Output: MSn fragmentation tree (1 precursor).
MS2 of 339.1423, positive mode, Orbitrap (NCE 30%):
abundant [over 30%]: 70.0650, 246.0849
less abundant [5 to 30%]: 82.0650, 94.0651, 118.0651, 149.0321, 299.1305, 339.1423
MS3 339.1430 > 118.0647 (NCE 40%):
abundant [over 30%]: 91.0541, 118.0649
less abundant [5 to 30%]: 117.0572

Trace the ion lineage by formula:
C16H18F3N4O+ -(C8H10F3N3O)-> C8H8N+
By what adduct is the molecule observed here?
[M+H]+
Which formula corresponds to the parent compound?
C16H17F3N4O
Tentative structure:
O=C(Cn1ccc(C(F)(F)F)n1)N1CCC(Nc2ccccc2)C1
